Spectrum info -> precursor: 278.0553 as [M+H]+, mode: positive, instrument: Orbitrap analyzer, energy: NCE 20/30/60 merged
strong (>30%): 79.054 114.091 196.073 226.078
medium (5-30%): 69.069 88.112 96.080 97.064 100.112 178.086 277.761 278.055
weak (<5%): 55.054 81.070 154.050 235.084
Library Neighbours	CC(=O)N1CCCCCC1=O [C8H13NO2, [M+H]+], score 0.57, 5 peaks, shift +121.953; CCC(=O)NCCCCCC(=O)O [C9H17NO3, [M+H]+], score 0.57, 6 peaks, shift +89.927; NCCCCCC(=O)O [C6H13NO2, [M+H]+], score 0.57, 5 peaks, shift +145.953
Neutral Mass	277.0480
Formula	C6H17NO7P2
Fragments	196.073 C6H15NO4P+, 114.091 C6H12NO+, 100.112 C6H14N+, 88.112 C5H14N+, 69.069 C5H9+
Class	Organic acids and derivatives > Organic phosphonic acids and derivatives > Bisphosphonates
Groups	alcohol; primary amine
Smiles	NCCCCCC(O)(P(=O)(O)O)P(=O)(O)O
Name	Neridronic acid
